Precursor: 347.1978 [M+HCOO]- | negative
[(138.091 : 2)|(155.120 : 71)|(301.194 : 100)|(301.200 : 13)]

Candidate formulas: C18H26N2O2 (+0.6 ppm), C8H24F2N8O2 (+1.9 ppm), C13H26F4N2O (+4.9 ppm), C16H25F3N2 (+8.6 ppm); 11 CHNOPSFCl formulas within 10 ppm
Formula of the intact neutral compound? C18H26N2O2
Precursor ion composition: C19H27N2O4-
What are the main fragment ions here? 301.194 C18H25N2O2-; 155.120 C8H15N2O-
Propose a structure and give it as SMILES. CCNC(=O)C1(NC(=O)CC(C)c2ccccc2)CCCC1
Instrument: Bruker timsTOF Pro 2
Energy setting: 20/40/60 eV combined
Collision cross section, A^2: 184.3
